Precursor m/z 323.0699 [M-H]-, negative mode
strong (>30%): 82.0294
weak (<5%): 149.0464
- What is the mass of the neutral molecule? 324.0780
- Which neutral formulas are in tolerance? C14H16N2O5S (-2.5 ppm), C20H11F3O (+3.0 ppm), C11H18Cl2N4O3 (+4.9 ppm), C9H20Cl2F2N4S (+5.5 ppm); 83 CHNOPSFCl formulas within 10 ppm
- Top-ranked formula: C14H16N2O5S
- Give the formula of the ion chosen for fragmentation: C14H15N2O5S-
- MS2 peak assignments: 82.0294 C4H4NO-
- Groups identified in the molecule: ester, methoxy, sulfonamide, benzene ring
- Canonical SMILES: COC(=O)c1cccc(S(=O)(=O)NCc2cc(C)on2)c1C
- Instrument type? Bruker timsTOF Pro 2
- Energy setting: 40 eV
- Collision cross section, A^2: 174.6
